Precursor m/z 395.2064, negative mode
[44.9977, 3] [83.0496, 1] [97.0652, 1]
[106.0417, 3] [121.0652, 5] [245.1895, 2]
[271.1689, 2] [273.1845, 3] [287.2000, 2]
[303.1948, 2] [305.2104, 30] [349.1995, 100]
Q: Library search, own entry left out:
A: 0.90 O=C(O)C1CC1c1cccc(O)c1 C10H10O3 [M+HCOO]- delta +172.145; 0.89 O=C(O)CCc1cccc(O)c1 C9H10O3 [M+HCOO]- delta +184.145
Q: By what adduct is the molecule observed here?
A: [M+HCOO]-
Q: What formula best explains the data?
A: C20H30O5
Q: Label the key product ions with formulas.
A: 349.1995 C20H29O5-, 305.2104 C19H29O3-, 121.0652 C8H9O-
Q: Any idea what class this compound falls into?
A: Naphthofurans
Q: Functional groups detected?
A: lactone; alcohol
Q: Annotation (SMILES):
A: CC1C2=CC(=O)OC2(O)CC2C1C(O)CC1C(C)(CO)CCCC21C
Q: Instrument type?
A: Orbitrap ID-X, MSn scans merged into one pseudo-MS2
Q: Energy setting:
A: merged NCE 15/20/40/60
